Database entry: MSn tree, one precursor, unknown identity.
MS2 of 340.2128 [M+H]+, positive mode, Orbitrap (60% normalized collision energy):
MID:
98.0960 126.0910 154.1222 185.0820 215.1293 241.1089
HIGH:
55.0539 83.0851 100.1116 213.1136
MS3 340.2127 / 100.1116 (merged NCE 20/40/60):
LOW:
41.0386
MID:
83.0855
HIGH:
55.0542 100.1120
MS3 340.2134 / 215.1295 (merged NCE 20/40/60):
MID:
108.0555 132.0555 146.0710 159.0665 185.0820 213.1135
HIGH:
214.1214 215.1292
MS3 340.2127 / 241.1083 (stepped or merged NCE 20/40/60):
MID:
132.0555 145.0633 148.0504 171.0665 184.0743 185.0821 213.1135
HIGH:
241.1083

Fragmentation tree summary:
C19H26N5O+, minus C13H12N4O gives C6H14N+
C19H26N5O+, minus C7H11NO gives C12H15N4+
C19H26N5O+, minus C6H13N gives C13H13N4O+
FORMULA	C19H25N5O
SMILES	CC1CCCN(C(=O)C2CCCN(c3cnc4nccnc4c3)C2)C1
NAME	3-(3-METHYLPIPERIDINE-1-CARBONYL)-1-{PYRIDO[2,3-B]PYRAZIN-7-YL}PIPERIDINE
